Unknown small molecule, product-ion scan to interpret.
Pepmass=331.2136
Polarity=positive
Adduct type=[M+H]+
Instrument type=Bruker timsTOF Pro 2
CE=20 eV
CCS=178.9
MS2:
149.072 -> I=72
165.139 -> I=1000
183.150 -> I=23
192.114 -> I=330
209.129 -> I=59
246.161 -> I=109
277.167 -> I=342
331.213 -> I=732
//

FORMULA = C18H26N4O2
GROUPS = amide; lactam; piperidine; pyrazole
SMILES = C1CCC(=O)N1CC1CCCCN1C(=O)c1ccnn1C1CCC1
NAME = 1-{[1-(1-cyclobutyl-1H-pyrazole-5-carbonyl)piperidin-2-yl]methyl}pyrrolidin-2-one
